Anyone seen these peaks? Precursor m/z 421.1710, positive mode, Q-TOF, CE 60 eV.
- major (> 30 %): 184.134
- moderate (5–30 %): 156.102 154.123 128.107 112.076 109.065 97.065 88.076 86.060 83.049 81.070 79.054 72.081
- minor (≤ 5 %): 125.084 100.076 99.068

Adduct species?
[M+H]+
Which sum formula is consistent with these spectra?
C20H25FN4O3S
In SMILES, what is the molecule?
N(Cc1ccc(F)cc1)C(=O)c1nnc(CN2CCOCC3(CCOCC3)C2)s1
